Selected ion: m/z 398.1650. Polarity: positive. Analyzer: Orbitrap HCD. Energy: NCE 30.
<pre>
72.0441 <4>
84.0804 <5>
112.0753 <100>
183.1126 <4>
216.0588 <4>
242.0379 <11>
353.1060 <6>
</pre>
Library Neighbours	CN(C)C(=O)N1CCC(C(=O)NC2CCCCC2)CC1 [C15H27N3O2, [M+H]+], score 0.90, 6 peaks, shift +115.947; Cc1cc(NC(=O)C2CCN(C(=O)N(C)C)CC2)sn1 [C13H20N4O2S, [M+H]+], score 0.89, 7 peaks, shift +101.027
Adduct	[M+H]+
Formula	C20H23N5O2S
Precursor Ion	C20H24N5O2S+
Fragments	353.1060 C18H17N4O2S+, 242.0379 C12H8N3OS+, 216.0588 C11H10N3S+, 183.1126 C9H15N2O2+, 112.0753 C6H10NO+, 84.0804 C5H10N+, 72.0441 C3H6NO+
Diagnostic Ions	84.0804 = tetrahydropyridinium (piperidine type)
Rdbe	12
Smiles	CN(C)C(=O)N1CCC(C(=O)Nc2ncc(Cc3ccc(C#N)cc3)s2)CC1
